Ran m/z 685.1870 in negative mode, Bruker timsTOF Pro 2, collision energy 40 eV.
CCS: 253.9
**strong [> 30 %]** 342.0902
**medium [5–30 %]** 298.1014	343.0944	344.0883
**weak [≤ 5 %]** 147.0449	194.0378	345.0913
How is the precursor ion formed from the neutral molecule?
[2M-H]-
What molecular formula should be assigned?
C19H18ClNO3
Assign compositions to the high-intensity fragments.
342.0902 C19H17ClNO3-; 298.1014 C18H17ClNO-
Structure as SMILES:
O=C(O)C(Cc1ccccc1)NC(=O)C1CC1c1ccccc1Cl
